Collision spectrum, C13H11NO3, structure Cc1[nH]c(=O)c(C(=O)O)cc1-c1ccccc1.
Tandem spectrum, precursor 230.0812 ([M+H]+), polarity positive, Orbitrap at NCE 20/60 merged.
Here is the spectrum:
Major: 129.070 / 230.081 [C13H12NO3+]
Moderate: 115.054 / 128.062 / 130.078
Minor: 145.065 / 156.081 [C11H10N+] / 157.065 / 169.052 [C11H7NO+] / 212.071 [C13H10NO2+]
